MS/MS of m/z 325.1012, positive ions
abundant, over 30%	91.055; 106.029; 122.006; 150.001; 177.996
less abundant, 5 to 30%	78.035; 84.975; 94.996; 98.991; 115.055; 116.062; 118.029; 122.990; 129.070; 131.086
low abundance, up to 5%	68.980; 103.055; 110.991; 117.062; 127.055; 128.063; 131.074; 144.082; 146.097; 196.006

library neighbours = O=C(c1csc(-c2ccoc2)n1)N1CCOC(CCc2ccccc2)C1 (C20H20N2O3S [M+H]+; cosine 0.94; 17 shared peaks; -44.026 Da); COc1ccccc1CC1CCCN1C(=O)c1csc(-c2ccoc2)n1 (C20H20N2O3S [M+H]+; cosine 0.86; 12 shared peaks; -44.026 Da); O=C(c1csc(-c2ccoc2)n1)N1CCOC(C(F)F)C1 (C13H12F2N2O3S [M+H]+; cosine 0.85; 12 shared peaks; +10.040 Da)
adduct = [M+H]+
neutral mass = 324.0932
formula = C18H16N2O2S
name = 2-[2-(furan-3-yl)-1,3-thiazole-4-carbonyl]-3-methyl-1,2,3,4-tetrahydroisoquinoline
smiles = CC1Cc2ccccc2CN1C(=O)c1csc(-c2ccoc2)n1
instrument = Bruker timsTOF Pro 2
collision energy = 60 eV
ccs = 175.9
